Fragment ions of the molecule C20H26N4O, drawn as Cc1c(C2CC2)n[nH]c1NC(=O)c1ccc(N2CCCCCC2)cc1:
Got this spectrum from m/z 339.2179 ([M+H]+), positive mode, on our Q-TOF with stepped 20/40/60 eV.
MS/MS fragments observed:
106.0659 2 C7H8N+
118.0655 4 C8H8N+
120.0815 2 C8H10N+
132.0810 3 C9H10N+
174.1286 10 C12H16N+
176.1440 18 C12H18N+
202.1234 100 C13H16NO+
321.2087 4 C20H25N4+
339.2187 61 C20H27N4O+
CCS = 191.7
